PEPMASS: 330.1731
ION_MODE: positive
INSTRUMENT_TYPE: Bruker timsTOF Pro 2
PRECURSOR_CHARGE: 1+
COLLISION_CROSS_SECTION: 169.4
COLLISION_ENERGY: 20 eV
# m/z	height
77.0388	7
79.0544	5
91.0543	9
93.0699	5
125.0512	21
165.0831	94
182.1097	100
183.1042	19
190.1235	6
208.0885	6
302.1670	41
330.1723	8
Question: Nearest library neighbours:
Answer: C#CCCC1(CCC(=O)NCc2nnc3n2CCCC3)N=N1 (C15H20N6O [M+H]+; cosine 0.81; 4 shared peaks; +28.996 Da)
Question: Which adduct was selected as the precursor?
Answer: [M+H]+
Question: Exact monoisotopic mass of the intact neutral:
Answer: 329.1652
Question: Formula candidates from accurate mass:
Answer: C17H20FN5O (+1.9 ppm), C17H23N5S (-4.8 ppm), C12H29ClN3O3P (+7.0 ppm); 34 CHNOPSFCl formulas within 10 ppm
Question: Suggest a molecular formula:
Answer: C17H20FN5O
Question: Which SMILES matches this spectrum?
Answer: C#CCCC1(CCC(=O)NC2CCN(c3ncccc3F)C2)N=N1
